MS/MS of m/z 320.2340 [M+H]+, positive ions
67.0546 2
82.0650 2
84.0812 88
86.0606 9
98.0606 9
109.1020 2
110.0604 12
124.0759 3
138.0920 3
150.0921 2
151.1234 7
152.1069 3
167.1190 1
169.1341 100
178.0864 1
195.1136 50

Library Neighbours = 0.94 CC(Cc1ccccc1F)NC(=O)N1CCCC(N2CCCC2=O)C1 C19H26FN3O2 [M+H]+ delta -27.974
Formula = C18H29N3O2
Smiles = O=C(NCC1CC2CCC1C2)N1CCCC(N2CCCC2=O)C1
Instrument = Bruker timsTOF Pro 2
Collision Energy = 40 eV
Ccs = 181.9
